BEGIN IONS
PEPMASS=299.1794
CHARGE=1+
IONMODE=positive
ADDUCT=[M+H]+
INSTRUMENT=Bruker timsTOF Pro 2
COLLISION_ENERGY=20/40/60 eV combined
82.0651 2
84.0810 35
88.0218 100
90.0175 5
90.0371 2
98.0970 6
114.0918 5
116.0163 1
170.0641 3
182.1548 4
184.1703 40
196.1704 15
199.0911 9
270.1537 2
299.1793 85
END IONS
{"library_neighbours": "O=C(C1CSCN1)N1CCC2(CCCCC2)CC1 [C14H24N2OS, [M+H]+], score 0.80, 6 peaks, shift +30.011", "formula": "C15H26N2O2S", "fragments": "199.0911 C9H15N2OS+, 196.1704 C12H22NO+, 184.1703 C11H22NO+, 182.1548 C11H20NO+, 114.0918 C6H12NO+, 98.0970 C6H12N+, 88.0218 C3H6NS+, 84.0810 C5H10N+", "diagnostic_ions": "84.0810 = tetrahydropyridinium (piperidine type)", "smiles": "O=C(C1CSCN1)N1CCC(OCC2CCCC2)CC1", "name": "4-(cyclopentylmethoxy)-1-(1,3-thiazolidine-4-carbonyl)piperidine"}
